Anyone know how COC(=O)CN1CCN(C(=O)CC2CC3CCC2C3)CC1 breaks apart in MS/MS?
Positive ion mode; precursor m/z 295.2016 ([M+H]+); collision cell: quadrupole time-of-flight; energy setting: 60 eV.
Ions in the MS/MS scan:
116.072;7
109.102;29
99.092;100
95.086;52
84.069;17
81.071;14
70.066;10
67.055;7
CCS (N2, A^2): 179.1
